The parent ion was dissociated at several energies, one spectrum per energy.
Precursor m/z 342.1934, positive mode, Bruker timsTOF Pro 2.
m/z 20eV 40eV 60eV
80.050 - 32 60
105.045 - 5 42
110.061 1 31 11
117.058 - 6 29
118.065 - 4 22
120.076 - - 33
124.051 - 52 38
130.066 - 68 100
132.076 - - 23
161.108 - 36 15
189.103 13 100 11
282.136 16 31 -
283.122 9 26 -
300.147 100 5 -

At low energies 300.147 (C15H18N5O2+) dominates the spectrum; 130.066 (C9H8N+) does so at high energies.
adduct: [M+H]+
fragments: 300.147 C15H18N5O2+, 283.122 C15H15N4O2+, 282.136 C15H16N5O+, 189.103 C11H13N2O+, 161.108 C10H13N2+, 130.066 C9H8N+, 124.051 C5H6N3O+, 118.065 C8H8N+
formula: C18H23N5O2
smiles: CC(C)Oc1nccnc1NCC1CC(=O)N(C)C1c1ccncc1
